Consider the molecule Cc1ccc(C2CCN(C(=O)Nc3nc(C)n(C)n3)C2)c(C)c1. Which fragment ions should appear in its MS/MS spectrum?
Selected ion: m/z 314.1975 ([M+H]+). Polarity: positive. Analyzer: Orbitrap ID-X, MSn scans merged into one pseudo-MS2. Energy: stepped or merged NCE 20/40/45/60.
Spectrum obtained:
42.034=129
43.029=58
69.008=151
71.060=96
83.060=47
91.054=51
102.046=46
119.085=46
128.062=340
129.070=404
139.061=1000
144.093=235
145.065=39
159.117=326
176.143=45
314.197=179
